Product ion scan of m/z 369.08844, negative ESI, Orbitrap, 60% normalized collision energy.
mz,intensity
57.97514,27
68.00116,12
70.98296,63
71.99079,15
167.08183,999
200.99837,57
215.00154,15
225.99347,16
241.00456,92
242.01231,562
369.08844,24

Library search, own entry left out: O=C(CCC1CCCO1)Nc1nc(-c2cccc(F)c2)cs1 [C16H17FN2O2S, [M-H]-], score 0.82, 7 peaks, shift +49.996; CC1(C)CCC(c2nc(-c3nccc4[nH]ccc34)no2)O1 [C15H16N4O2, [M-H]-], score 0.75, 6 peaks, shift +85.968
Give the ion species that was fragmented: [M-H]-
Possible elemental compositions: C15H20ClN4O3P (-1.2 ppm), C17H17F3N2O2S (-1.5 ppm), C10H14F4N8OS (+2.6 ppm), C18H18F3O3P (+3.1 ppm); 71 CHNOPSFCl formulas within 5 ppm
Top-ranked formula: C17H17F3N2O2S
SMILES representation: CC1(C(=O)Nc2nc(-c3cccc(C(F)(F)F)c3)cs2)CCOCC1
